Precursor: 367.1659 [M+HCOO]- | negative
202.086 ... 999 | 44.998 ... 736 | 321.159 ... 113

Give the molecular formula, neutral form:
C20H22N2O2
Elemental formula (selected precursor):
C21H23N2O4-
Annotated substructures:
amide; lactam; benzene ring
Suggested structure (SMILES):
Cc1ccc(N2CC(C(=O)NC(C)c3ccccc3)CC2=O)cc1
Instrument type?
Orbitrap ID-X
Energy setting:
NCE 20
